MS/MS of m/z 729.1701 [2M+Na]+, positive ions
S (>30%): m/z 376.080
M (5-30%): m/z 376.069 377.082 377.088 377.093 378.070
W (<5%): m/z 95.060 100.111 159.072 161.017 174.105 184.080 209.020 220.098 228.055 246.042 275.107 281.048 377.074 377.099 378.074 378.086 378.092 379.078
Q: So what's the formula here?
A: C17H17F2NO3S
Q: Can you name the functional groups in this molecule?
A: methoxy, sulfonamide, benzene ring, pyrrolidine, aryl fluoride
Q: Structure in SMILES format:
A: COc1ccccc1C1CCN(S(=O)(=O)c2c(F)cccc2F)C1
Q: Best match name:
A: 1-(2,6-difluorobenzenesulfonyl)-3-(2-methoxyphenyl)pyrrolidine
Q: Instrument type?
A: Bruker timsTOF Pro 2
Q: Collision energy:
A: 60 eV
Q: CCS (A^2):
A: 254.8
